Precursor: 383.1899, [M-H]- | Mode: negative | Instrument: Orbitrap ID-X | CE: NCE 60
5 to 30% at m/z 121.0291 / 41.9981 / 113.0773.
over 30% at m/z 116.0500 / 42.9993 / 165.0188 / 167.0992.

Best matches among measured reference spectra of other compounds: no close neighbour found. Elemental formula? C19H25BN4O4. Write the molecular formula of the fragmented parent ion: C19H24BN4O4-. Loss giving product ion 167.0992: C12H12N2O2. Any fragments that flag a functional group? 41.9981 = cyanate. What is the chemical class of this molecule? Amino acids, peptides, and analogues. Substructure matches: amide, benzene ring. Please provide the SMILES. CC(C)CC(NC(=O)C(Cc1ccccc1)NC(=O)c1cnccn1)B(O)O. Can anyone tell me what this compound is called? Bortezomib.
